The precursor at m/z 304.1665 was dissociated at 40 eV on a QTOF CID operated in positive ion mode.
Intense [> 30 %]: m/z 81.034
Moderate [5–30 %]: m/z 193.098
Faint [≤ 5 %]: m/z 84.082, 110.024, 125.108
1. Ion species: [M+H]+
2. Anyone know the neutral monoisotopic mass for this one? 303.1583
3. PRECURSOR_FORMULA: C16H22N3O3+
4. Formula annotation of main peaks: 193.098 C10H13N2O2+, 81.034 C5H5O+
5. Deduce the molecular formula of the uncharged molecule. C16H21N3O3
6. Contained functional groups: amide; furan; pyrimidine
7. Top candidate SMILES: o1cccc1CN(C)C(=O)c1c(C)nc(C(C)(C)C)[nH]c1=O
8. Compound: 2-tert-butyl-N-[(furan-2-yl)methyl]-N,4-dimethyl-6-oxo-1,6-dihydropyrimidine-5-carboxamide
